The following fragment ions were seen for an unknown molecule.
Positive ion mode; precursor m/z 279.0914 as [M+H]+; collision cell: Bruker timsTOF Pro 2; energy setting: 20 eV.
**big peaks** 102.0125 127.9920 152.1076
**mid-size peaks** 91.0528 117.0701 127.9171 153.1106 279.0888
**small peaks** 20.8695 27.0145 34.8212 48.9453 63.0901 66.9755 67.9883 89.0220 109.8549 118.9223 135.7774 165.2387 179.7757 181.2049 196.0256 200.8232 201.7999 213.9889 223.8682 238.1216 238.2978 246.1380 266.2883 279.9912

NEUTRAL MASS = 278.0837
PRECURSOR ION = C12H15N4O2S+
FRAGMENTS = 152.1076 C9H14NO+, 127.9920 C3H2N3OS+, 117.0701 C9H9+, 102.0125 C2H4N3S+, 91.0528 C7H7+
FORMULA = C12H14N4O2S
RDBE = 8
SMILES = O=C(Nc1cnns1)NC(CO)Cc1ccccc1
